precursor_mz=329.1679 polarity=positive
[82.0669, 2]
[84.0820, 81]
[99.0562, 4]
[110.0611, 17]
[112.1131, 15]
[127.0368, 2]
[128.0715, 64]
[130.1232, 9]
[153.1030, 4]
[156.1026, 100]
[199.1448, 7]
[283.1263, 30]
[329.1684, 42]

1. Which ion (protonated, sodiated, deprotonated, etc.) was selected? [M+H]+
2. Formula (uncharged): C16H22F2N2O3
3. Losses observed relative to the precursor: C2H6O (ethanol) to 283.1263
4. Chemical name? N-[2-(3,4-difluorophenoxy)ethyl]-4-ethoxypiperidine-1-carboxamide
5. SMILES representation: CCOC1CCN(C(=O)NCCOc2ccc(F)c(F)c2)CC1
6. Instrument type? Bruker timsTOF Pro 2
7. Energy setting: stepped 20/40/60 eV
8. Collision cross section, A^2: 181.5
